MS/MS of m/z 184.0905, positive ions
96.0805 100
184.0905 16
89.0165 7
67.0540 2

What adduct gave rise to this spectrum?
[M+H]+
Possible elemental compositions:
C8H13N3S (+1.1 ppm), C7H15ClFNO (+3.3 ppm), C6H15FNO2P (+4.3 ppm)
What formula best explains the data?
C8H13N3S
Structure, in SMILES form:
C#CC(C)(C)N1CNC(=S)NC1
Instrument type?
Orbitrap ID-X
Collision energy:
NCE 15
